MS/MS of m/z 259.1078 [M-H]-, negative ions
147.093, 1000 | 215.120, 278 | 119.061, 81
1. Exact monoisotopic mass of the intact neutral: 260.1161
2. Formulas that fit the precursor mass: C14H19ClF2 (+2.9 ppm), C12H18F2N2S (-3.1 ppm), C14H16N2O3 (-3.9 ppm), C11H17FN2O4 (-8.3 ppm); 17 CHNOPSFCl formulas within 10 ppm
3. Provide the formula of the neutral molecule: C14H16N2O3
4. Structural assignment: c1c(NC(=O)C2(C(=O)O)CC2)cnc2c1CCCC2
5. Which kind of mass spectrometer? Bruker timsTOF Pro 2
6. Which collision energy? 40 eV
7. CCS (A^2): 167.2
